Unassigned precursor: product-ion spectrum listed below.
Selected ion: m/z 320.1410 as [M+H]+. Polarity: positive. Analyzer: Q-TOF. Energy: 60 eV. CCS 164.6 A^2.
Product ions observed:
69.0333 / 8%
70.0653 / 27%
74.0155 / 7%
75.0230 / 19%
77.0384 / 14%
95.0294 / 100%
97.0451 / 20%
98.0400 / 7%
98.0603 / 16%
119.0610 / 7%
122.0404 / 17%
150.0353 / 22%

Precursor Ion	C16H19FN3O3+
Diagnostic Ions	77.0384 = phenyl; 70.0653 = pyrrolinium (proline/pyrrolidine immonium)
Formula	C16H18FN3O3
Smiles	c1cc(F)cc(OCc2noc(C3CCN(C(=O)CC)C3)n2)c1
